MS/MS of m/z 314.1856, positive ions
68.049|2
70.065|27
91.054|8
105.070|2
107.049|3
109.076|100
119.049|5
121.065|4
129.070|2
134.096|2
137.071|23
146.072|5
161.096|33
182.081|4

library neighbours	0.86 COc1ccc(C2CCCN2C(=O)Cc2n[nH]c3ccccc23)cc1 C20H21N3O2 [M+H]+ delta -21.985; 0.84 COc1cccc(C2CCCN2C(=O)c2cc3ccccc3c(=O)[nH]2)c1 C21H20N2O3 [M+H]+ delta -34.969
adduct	[M+H]+
candidate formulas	C10H27N5O4S (-0.2 ppm), C18H23N3O2 (-2.2 ppm), C9H25FN7O2P (-2.6 ppm); 12 CHNOPSFCl formulas within 5 ppm
formula	C18H23N3O2
smiles	C(=O)(Cc1c(C)n[nH]c1C)N1CCCC1c1ccc(OC)cc1
instrument	Orbitrap ID-X
collision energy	NCE 45
